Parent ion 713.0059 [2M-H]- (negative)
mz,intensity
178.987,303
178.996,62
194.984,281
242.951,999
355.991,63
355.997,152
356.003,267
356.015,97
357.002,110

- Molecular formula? C12H11ClF3NO4S
- Which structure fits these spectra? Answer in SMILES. O=C(O)C1CCCN1S(=O)(=O)c1cc(Cl)ccc1C(F)(F)F
- Which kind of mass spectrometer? Bruker timsTOF Pro 2
- Which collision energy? 40 eV
- Collision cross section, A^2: 226.2
